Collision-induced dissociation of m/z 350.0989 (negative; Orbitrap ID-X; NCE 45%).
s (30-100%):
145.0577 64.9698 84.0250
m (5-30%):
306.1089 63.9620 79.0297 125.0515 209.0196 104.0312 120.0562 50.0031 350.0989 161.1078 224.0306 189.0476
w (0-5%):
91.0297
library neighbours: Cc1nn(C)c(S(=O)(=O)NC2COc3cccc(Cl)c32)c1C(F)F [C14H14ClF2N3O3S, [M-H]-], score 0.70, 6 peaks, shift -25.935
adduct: [M-H]-
formula: C13H19F2N3O4S
groups: carboxylic acid; sulfonamide; piperidine; pyrazole
smiles: Cc1nn(C)c(S(=O)(=O)N2CCCC(CC(=O)O)C2)c1C(F)F
